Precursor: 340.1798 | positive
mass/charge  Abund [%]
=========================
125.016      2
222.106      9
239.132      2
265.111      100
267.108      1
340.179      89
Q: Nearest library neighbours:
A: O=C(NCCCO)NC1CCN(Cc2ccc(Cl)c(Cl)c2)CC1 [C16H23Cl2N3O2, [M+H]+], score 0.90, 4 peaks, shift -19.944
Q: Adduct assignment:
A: [M+H]+
Q: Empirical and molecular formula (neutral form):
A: C17H26ClN3O2
Q: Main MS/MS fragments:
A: 265.111 C14H18ClN2O+; 222.106 C13H17ClN+
Q: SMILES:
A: CC(CO)NC(=O)NCC1CCN(Cc2ccccc2Cl)CC1
Q: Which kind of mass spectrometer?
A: Bruker timsTOF Pro 2
Q: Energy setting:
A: 20 eV
Q: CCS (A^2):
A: 179.4
